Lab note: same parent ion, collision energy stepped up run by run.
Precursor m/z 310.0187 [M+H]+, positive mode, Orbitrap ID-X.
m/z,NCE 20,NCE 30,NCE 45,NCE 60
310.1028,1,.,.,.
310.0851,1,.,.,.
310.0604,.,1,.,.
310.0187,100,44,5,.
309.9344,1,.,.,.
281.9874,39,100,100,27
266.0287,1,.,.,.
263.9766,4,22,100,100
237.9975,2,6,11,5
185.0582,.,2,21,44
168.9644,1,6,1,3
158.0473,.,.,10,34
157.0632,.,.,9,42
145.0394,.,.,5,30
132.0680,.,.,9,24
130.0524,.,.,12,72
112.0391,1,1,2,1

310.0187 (C12H13BrN3O2+) rules the low-energy spectrum, and 263.9766 (C10H7BrN3O+) rules the high-energy one.
1. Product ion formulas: 281.9874 C10H9BrN3O2+; 263.9766 C10H7BrN3O+; 237.9975 C9H9BrN3+; 185.0582 C10H7N3O+; 157.0632 C9H7N3+
2. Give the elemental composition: C12H12BrN3O2
3. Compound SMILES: CCOC(=O)c1cnn(-c2cccc(Br)c2)c1N
